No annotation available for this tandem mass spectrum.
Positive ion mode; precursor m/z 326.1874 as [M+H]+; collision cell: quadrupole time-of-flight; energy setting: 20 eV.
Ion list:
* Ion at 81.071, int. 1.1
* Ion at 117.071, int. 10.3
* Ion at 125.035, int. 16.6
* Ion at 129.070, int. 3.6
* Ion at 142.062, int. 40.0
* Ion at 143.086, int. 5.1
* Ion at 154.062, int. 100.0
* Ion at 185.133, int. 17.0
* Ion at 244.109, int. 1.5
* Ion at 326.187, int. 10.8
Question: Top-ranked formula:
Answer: C19H23N3O2
Question: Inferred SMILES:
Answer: Cc1nnc(CC(=O)N2CC3(CCCCC3)C2c2ccccc2)o1
Question: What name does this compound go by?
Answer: 2-(5-methyl-1,3,4-oxadiazol-2-yl)-1-{1-phenyl-2-azaspiro[3.5]nonan-2-yl}ethan-1-one
